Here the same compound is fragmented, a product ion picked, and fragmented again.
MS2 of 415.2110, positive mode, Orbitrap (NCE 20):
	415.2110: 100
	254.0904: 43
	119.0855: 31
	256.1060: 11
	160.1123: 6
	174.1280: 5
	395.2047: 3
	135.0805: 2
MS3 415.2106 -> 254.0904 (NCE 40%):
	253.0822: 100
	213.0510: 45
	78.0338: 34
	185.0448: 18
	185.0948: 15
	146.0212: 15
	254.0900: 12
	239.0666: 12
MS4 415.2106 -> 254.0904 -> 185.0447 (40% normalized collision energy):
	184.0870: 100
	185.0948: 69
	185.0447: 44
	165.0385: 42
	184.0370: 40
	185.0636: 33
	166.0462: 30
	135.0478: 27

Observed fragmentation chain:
C23H26F3N4+ -(C11H15N)-> C12H11F3N3+
- Which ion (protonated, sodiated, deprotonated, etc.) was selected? [M+H]+
- What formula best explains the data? C23H25F3N4
- Structure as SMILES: FC(F)(F)c1c(CN2CCC(c3ccccc3)CC2)ccn2c(CC3CC3)nnc12
